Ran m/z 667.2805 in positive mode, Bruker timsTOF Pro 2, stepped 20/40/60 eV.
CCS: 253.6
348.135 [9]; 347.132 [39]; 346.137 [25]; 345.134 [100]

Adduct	[2M+Na]+
Formula	C17H23ClN2O2
